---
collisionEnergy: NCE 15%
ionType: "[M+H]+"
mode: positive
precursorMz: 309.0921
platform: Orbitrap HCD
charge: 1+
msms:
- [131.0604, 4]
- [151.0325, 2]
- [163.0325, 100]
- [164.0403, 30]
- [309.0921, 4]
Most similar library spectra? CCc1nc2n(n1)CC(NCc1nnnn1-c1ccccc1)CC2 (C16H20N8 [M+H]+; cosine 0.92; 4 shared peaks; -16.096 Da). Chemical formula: C15H12N6S. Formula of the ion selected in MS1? C15H13N6S+. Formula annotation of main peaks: 164.0403 C8H8N2S+; 163.0325 C8H7N2S+; 131.0604 C8H7N2+. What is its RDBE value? 13. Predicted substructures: thioether; benzene ring; imidazole. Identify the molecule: 2-{[(1-phenyl-1H-tetraazol-5-yl)sulfanyl]methyl}-1H-benzimidazole. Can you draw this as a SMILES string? c1ccc(-n2nnnc2SCc2nc3ccccc3[nH]2)cc1.
